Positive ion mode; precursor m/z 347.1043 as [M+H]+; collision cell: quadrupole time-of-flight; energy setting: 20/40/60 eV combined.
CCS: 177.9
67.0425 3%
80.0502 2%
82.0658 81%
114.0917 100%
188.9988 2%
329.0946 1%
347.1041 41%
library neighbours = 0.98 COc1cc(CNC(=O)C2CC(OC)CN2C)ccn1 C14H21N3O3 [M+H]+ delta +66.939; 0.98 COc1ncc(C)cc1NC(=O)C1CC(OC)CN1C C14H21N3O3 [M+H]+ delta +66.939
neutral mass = 346.0963
candidate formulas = C23H13F3 (+0.3 ppm), C14H20Cl2N4O2 (+2.0 ppm), C11H17F3N2O7 (-5.1 ppm), C15H15ClN6O2 (+7.3 ppm), C20H17F3S (-9.5 ppm); 102 CHNOPSFCl formulas within 10 ppm
formula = C14H20Cl2N4O2
precursor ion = C14H21Cl2N4O2+
rdbe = 6
smiles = COC1CC(C(=O)NCCNc2ncc(Cl)cc2Cl)N(C)C1
